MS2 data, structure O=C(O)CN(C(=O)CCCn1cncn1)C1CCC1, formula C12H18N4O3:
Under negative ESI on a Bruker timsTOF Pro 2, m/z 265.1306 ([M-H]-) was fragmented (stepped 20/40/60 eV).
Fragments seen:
{"mz": [68.0248,100.0399,126.0925,128.0719,136.0516,265.1303],
 "h": [15,6,2,100,3,20]}
